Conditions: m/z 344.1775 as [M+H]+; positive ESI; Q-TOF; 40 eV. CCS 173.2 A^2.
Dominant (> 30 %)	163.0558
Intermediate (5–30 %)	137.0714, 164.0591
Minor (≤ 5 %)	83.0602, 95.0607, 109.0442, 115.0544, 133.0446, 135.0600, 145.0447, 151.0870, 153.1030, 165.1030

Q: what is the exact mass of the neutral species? 343.1696
What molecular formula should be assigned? C19H22FN3O2
Deduce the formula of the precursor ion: C19H23FN3O2+
Structure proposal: Cc1c(CNCC2CCOC2c2ccnn2C)oc2ccc(F)cc12
